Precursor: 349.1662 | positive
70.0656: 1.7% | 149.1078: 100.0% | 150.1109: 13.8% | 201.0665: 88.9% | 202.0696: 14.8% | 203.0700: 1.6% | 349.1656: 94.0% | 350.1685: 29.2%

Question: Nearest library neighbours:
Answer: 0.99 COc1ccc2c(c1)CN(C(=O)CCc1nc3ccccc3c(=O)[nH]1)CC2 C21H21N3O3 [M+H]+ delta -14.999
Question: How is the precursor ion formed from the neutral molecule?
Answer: [M+H]+
Question: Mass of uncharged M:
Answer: 348.1586
Question: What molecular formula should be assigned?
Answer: C20H20N4O2
Question: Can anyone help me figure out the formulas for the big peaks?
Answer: 201.0665 C11H9N2O2+; 149.1078 C9H13N2+
Question: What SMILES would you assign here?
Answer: O=C(CCc1nc2ccccc2c(=O)[nH]1)N1CCCC1c1ccncc1
Question: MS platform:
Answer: Bruker timsTOF Pro 2
Question: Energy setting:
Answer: 20 eV
Question: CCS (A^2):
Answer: 178.6
